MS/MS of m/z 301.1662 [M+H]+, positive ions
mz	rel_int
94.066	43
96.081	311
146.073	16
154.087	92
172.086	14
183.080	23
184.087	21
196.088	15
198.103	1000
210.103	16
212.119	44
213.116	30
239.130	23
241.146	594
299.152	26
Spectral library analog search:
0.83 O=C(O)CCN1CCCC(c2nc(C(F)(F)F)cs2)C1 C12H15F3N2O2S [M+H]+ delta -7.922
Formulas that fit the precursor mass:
C16H20N4O2 (+1.0 ppm), C8H24N6O4S (+3.2 ppm), C13H26F2O3S (+6.2 ppm); 27 CHNOPSFCl formulas within 10 ppm
Suggest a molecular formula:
C16H20N4O2
Which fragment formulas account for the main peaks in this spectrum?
241.146 C14H17N4+; 198.103 C12H12N3+; 96.081 C6H10N+
Determine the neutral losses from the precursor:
C2H4O2 (acetic acid) to 241.146
Predicted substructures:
carboxylic acid, tertiary amine, benzene ring, piperidine
What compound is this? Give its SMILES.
O=C(O)CCN1CCC(c2nc(-c3ccccc3)n[nH]2)CC1
What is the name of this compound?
3-[4-(3-phenyl-1H-1,2,4-triazol-5-yl)piperidin-1-yl]propanoic acid
Which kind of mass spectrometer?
Bruker timsTOF Pro 2
Energy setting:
40 eV
Collision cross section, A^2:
169.3
